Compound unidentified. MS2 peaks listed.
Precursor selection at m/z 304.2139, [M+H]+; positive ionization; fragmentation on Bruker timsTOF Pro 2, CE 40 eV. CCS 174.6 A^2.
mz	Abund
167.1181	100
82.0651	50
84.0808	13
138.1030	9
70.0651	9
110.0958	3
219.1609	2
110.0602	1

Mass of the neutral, [M+H]+ basis: 304.2139 - 1.0073 = 303.2066 Da
There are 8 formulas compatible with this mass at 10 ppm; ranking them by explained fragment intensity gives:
C16H25N5O +2.4 ppm, 100%
C14H30N3O2P -3.1 ppm, 100%
C13H26FN5O2 -1.4 ppm, 99%
Result: C16H25N5O (+2.4 ppm, RDBE 7). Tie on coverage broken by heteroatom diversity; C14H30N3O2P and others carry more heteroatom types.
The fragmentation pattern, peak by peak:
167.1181 C9H15N2O+, loss of C7H11N3
138.1030 C7H12N3+, loss of C9H14N2O
84.0808 C5H10N+, loss of C11H16N4O
82.0651 C5H8N+, loss of C11H18N4O
70.0651 C4H8N+, loss of C12H18N4O; pyrrolinium (proline/pyrrolidine immonium)
Proposed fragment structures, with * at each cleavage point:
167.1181 *C1CCCN1CC(=O)NC1CC1
138.1030 *c1nnc2n1CCCCC2
84.0808 *CN1CCCC1*
82.0651 *CN1CCCC1*
This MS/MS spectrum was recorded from O=C(CN1CCCC1c1nnc2n1CCCCC2)NC1CC1, which has the formula C16H25N5O.
